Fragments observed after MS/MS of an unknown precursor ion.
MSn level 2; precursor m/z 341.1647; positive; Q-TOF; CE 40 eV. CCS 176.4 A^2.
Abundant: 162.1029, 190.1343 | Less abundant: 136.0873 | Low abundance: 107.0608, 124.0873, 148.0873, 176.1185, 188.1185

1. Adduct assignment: [M+H]+
2. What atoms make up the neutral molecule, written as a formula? C15H24N4O3S
3. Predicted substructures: aniline nitrogen; sulfonamide; piperidine; morpholine; pyrimidine
4. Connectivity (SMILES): n1c(N2CCCC(S(=O)(=O)N3CCOCC3)C2)ncc(C)c1C
5. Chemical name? 4-{[1-(4,5-dimethylpyrimidin-2-yl)piperidin-3-yl]sulfonyl}morpholine
